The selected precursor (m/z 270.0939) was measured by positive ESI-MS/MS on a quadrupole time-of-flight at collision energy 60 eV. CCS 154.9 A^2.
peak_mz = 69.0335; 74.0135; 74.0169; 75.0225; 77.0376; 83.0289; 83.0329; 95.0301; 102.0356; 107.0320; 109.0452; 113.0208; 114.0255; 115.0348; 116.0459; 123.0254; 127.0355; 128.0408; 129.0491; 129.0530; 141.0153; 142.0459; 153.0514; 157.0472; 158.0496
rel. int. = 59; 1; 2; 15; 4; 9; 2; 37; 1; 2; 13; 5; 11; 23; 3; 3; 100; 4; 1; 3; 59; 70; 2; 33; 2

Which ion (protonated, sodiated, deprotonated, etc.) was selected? [M+H]+
Exact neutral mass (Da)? 269.0863
Best-fit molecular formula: C13H13F2NO3
Give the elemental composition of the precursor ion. C13H14F2NO3+
Note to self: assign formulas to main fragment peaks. 142.0459 C7H6F2N+; 127.0355 C7H5F2+; 69.0335 C4H5O+
2D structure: COC(=O)C(NC(=O)C1CC1)c1cc(F)ccc1F
